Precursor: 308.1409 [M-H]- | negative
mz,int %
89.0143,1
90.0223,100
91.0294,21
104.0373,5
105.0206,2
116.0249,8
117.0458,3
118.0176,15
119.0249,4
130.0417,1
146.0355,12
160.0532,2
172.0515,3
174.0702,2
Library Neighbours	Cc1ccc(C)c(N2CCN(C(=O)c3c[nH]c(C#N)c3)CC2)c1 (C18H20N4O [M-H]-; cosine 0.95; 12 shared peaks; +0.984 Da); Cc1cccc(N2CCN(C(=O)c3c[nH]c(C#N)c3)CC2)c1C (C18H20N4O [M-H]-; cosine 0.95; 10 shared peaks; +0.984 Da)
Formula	C18H19N3O2
Fragments	146.0355 C7H4N3O-, 119.0249 C6H3N2O-, 118.0176 C6H2N2O-, 117.0458 C7H5N2-, 116.0249 C6H2N3-, 104.0373 C6H4N2-, 90.0223 C5H2N2-
Name	4-[2-(2-phenylethyl)morpholine-4-carbonyl]-1H-pyrrole-2-carbonitrile
Smiles	c1(CCC2CN(C(=O)c3c[nH]c(C#N)c3)CCO2)ccccc1
Instrument	Bruker timsTOF Pro 2
Collision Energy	60 eV
Ccs	178.4
